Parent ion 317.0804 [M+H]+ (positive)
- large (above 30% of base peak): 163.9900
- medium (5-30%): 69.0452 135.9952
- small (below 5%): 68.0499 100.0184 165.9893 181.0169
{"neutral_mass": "316.0727", "candidate_formulas": "C15H13ClN4O2 (+1.3 ppm), C9H15ClF2N4O4 (-5.9 ppm), C13H17O7P (+6.1 ppm), C18H17FS2 (-7.7 ppm), C13H12ClF3N4 (+9.1 ppm); 78 CHNOPSFCl formulas within 10 ppm", "formula": "C15H13ClN4O2", "smiles": "N#Cc1ccc(Cl)c(C(=O)NC2CC(O)C2n2cccn2)c1", "instrument": "Bruker timsTOF Pro 2", "collision_energy": "40 eV", "ccs": "172.9"}
